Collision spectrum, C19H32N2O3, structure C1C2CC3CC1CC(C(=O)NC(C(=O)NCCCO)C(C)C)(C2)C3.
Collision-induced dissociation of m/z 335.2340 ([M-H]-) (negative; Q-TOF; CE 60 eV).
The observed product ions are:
DOMINANT (>30%): 277.1916 [C16H25N2O2-], 234.1883 [C15H24NO-], 178.1273
INTERMEDIATE (5-30%): 335.2362 [C19H31N2O3-], 278.1897, 261.1728 [C16H23NO2-], 260.1655 [C16H22NO2-], 259.1901, 259.1791 [C16H23N2O-], 232.1699 [C15H22NO-], 218.1635
